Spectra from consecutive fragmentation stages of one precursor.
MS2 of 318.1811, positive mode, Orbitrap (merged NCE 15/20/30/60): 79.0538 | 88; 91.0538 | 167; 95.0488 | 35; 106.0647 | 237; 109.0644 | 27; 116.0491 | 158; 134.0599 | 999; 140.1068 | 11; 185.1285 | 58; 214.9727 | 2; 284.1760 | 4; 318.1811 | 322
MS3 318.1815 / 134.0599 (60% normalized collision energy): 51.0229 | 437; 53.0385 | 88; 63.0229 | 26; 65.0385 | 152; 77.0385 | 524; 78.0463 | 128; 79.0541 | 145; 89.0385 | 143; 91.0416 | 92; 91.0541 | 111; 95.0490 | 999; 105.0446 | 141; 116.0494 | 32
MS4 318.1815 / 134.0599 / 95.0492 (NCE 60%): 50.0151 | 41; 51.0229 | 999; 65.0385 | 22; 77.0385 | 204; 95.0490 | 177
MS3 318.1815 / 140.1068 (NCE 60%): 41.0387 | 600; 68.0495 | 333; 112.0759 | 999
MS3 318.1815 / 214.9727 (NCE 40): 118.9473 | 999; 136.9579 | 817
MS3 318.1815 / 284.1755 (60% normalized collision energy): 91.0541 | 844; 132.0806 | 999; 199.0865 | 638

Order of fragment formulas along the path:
C17H24N3O3+, minus C9H16N2O2 gives C8H8NO+, minus C2HN gives C6H7O+
C17H24N3O3+, minus C9H10N2O2 gives C8H14NO+
C17H24N3O3+, minus H2O2 gives C17H22N3O+
Q: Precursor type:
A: [M+H]+
Q: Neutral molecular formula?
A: C17H23N3O3
Q: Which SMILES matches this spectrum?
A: CNc1ccccc1C(=O)N1CCN(C(=O)C2CCCO2)CC1
